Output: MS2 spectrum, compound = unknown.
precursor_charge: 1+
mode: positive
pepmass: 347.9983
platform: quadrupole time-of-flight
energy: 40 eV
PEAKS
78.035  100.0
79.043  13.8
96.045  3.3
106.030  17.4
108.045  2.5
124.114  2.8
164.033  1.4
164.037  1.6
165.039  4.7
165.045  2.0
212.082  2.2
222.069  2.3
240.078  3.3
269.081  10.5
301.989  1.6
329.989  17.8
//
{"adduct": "[M+H]+", "formula": "C14H10BrN3O3", "smiles": "O=C1COc2cc(NC(=O)c3ccccn3)c(Br)cc2N1"}
